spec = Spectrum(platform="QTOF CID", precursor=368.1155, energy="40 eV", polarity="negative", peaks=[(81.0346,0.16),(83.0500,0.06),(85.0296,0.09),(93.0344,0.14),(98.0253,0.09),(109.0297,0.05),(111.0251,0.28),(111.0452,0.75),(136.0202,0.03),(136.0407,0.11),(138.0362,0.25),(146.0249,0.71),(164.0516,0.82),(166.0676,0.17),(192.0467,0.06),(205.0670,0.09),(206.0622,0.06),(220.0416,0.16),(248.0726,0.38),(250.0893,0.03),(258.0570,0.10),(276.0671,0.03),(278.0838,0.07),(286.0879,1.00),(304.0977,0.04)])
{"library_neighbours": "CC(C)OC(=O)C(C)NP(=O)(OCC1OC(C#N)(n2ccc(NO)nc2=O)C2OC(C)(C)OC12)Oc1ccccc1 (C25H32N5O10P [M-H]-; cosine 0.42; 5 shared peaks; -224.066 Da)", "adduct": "[M+HCOO]-", "formula": "C16H18FNO5", "fragments": "286.0879 C16H13FNO3-, 164.0516 C9H7FNO-, 111.0452 C6H7O2-", "smiles": "O=C(NC1CCOc2c(F)cccc21)C1=CC(O)C(O)C(O)C1"}
